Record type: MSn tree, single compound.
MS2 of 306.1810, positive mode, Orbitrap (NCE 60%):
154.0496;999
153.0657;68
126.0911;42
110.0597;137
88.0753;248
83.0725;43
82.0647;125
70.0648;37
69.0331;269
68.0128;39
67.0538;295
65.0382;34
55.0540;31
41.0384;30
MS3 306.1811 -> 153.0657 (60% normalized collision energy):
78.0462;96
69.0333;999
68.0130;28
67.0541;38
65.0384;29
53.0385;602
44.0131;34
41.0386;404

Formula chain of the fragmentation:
C16H24N3O3+ -(C9H15NO)-> C7H9N2O2+
Ion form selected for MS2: [M+H]+
Suggest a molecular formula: C16H23N3O3
Write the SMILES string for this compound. O=C(NCC1(N2CCOCC2)CCC1)c1cc(C2CC2)on1
